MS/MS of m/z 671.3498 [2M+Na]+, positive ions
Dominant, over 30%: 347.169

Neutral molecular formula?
C15H24N4O4
Key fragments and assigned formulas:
347.169 C15H24N4NaO4+
Structure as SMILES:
CC(C)(C)c1cc(NC(=O)C(=O)N2CCN(CCO)CC2)no1
Instrument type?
Bruker timsTOF Pro 2
Collision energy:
20/40/60 eV combined
CCS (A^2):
270.1
